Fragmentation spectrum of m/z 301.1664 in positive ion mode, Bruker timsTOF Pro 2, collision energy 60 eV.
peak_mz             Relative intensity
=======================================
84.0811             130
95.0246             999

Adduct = [M+H]+
Formula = C16H20N4O2
Fragments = 95.0246 C4H3N2O+; 84.0811 C5H10N+
Diagnostic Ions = 84.0811 = tetrahydropyridinium (piperidine type)
Groups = amide, methoxy, aniline nitrogen, benzene ring, piperidine, pyrazole
Smiles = c1(OC)cccc(NC2CCN(C(=O)c3cc[nH]n3)CC2)c1
